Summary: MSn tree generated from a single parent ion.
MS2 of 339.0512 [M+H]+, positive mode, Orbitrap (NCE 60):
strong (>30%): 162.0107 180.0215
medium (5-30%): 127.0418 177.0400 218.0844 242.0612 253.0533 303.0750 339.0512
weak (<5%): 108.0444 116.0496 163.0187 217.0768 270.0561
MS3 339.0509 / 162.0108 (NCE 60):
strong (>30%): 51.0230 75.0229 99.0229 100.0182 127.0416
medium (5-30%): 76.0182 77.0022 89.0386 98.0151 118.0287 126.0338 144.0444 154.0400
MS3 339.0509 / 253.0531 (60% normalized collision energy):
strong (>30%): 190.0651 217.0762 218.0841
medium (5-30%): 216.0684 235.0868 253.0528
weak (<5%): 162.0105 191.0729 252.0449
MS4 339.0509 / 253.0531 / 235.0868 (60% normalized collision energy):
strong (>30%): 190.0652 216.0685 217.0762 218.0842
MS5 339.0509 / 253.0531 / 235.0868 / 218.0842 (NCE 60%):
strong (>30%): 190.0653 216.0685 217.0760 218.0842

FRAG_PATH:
C16H11ClF3N2O+, minus C7H6F3NO gives C9H5ClN+
C16H11ClF3N2O+, minus CHF3O gives C15H10ClN2+
Question: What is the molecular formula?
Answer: C16H10ClF3N2O
Question: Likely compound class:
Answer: Aminoquinolines and derivatives
Question: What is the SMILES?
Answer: FC(F)(F)Oc1ccc(Nc2ccc3cccc(Cl)c3n2)cc1
